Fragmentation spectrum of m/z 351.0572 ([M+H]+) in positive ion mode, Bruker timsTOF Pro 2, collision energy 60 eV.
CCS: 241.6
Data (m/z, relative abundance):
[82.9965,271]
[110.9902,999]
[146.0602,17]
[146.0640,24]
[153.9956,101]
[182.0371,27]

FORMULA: C16H15ClN2O3S
SMILES: COc1ccc(Cl)c2c1N(C(=O)c1ccc(C(N)=O)s1)CCC2
NAME: 5-(5-chloro-8-methoxy-1,2,3,4-tetrahydroquinoline-1-carbonyl)thiophene-2-carboxamide
